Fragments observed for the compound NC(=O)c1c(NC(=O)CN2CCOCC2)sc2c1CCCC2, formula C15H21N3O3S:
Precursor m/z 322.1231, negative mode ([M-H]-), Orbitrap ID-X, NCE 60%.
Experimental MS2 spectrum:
strong (>30%): 178.0321 [C9H8NOS-] 152.0530 [C8H10NS-] 150.0009 [C7H4NOS-] 125.0422 161.0711
medium (5-30%): 41.9980 [CNO-] 82.0293 [C4H4NO-]
